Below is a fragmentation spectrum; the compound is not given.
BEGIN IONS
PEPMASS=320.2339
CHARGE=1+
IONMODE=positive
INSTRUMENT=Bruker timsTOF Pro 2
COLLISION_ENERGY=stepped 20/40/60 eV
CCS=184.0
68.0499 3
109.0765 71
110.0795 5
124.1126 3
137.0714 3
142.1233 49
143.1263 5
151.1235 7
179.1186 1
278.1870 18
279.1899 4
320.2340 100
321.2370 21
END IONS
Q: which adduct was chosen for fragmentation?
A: [M+H]+
Q: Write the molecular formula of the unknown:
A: C18H29N3O2
Q: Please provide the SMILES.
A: Cc1nn(C(C)C)c(C)c1CC(=O)N1CC2(C)COCC2(C)C1
